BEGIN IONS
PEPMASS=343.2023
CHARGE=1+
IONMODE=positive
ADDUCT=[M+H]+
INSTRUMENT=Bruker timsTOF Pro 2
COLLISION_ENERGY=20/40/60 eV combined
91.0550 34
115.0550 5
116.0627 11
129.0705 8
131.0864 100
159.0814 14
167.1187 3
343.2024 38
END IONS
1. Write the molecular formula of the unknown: C20H26N2O3
2. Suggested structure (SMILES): CC(=O)N1CCOC2CCN(C(=O)C3(c4ccccc4C)CC3)CC21
